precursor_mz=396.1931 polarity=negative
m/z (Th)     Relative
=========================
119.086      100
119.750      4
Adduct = [M+HCOO]-
Candidate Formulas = C21H25N3O2 (+0.6 ppm), C13H26F5N3O2 (+1.1 ppm), C14H22FN9O (+5.0 ppm), C14H30FN5S2 (+6.4 ppm), C15H30ClN3O4 (+6.9 ppm); 31 CHNOPSFCl formulas within 10 ppm
Formula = C21H25N3O2
Fragments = 119.086 C9H11-
Smiles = CCc1ccccc1CC(=O)NCC1CC(=O)N(C)C1c1cccnc1
Instrument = Bruker timsTOF Pro 2
Collision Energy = 60 eV
Ccs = 194.8
